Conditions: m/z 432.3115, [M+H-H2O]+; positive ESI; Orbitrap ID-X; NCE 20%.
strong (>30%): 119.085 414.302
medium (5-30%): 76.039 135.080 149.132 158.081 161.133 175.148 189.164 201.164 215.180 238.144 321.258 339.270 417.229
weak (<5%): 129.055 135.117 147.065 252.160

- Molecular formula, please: C26H43NO5
- Origin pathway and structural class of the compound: Terpenoids / Steroids
- Write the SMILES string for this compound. C1(C(C)CCC(=O)NCC(=O)O)CCC2C3C(O)CC4CC(O)CCC4(C)C3CCC12C
